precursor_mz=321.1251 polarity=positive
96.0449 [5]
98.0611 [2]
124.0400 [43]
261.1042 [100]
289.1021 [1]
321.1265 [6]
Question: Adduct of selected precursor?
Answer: [M+H]+
Question: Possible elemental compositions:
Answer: C16H17FN2O4 (+1.8 ppm), C17H13FN6 (-2.3 ppm), C14H16F4N2O2 (+9.5 ppm); 57 CHNOPSFCl formulas within 10 ppm
Question: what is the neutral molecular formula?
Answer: C16H17FN2O4
Question: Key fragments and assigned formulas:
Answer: 261.1042 C14H14FN2O2+, 96.0449 C5H6NO+
Question: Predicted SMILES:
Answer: COC(=O)C(Cc1ccc(F)cc1)NC(=O)c1oc(C)nc1C
Question: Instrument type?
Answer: Bruker timsTOF Pro 2
Question: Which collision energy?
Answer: 20 eV
Question: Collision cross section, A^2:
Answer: 166.9
